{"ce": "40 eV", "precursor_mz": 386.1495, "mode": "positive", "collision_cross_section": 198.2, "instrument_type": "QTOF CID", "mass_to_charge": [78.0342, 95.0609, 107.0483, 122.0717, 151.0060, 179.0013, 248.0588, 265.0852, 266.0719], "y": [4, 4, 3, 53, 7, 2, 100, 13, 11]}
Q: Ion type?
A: [M+H]+
Q: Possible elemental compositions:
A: C18H20ClN7O (+1.1 ppm), C11H16F5N9O (+6.3 ppm), C17H21F2N3O5 (-7.0 ppm); 110 CHNOPSFCl formulas within 10 ppm
Q: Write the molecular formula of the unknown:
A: C18H20ClN7O
Q: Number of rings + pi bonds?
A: 12
Q: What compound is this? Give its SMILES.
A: CCCc1nc(C(=O)NC2(c3nnc[nH]3)CCC2)nn1-c1ccccc1Cl
Q: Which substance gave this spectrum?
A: 1-(2-chlorophenyl)-5-propyl-N-[1-(4H-1,2,4-triazol-3-yl)cyclobutyl]-1H-1,2,4-triazole-3-carboxamide
